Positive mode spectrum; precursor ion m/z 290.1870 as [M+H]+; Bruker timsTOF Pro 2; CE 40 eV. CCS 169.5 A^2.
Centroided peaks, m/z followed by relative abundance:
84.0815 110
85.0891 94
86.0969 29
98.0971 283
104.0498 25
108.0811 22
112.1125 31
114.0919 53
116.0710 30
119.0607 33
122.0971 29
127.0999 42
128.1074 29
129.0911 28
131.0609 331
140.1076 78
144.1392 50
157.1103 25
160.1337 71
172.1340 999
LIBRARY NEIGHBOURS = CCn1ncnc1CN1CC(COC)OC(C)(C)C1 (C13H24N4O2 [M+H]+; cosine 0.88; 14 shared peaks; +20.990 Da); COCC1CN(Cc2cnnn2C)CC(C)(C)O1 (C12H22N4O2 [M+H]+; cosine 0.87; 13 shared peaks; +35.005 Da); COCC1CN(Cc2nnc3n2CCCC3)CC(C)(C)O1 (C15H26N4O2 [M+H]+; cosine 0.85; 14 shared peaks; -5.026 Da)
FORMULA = C16H23N3O2
SMILES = COCC1CN(Cc2nc3ccccc3[nH]2)CC(C)(C)O1
